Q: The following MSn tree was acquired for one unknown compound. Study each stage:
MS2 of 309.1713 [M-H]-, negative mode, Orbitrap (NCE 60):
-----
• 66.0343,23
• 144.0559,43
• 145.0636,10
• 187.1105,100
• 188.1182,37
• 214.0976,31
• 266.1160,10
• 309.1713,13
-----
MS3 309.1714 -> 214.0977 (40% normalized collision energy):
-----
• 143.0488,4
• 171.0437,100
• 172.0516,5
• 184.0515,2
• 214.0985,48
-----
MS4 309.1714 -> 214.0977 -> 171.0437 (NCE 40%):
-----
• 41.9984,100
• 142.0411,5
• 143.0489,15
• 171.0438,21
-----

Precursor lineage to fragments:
C18H21N4O- -(C6H9N)-> C12H12N3O- -(C3H7)-> C9H5N3O-
Q: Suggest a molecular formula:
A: C18H22N4O
Q: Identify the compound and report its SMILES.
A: CC(C)Cc1nc2ccc(NC(=O)C(C)n3cccc3)cc2[nH]1
